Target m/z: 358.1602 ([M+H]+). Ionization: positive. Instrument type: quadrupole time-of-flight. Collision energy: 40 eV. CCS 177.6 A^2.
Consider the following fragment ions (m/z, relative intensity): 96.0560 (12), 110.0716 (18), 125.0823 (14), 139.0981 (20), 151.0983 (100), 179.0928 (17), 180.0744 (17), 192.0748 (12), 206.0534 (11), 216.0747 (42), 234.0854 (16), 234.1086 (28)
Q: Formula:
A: C14H18F3N7O
Q: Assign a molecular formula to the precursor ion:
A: C14H19F3N7O+
Q: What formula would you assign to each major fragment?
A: 234.0854 C9H11F3N3O+; 216.0747 C9H9F3N3+; 180.0744 C6H9F3N3+; 179.0928 C8H11N4O+; 151.0983 C7H11N4+; 139.0981 C6H11N4+; 125.0823 C5H9N4+; 110.0716 C5H8N3+
Q: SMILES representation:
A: Cc1cc(NC(=O)C2Cn3c(C)nnc3CN2C)nn1CC(F)(F)F
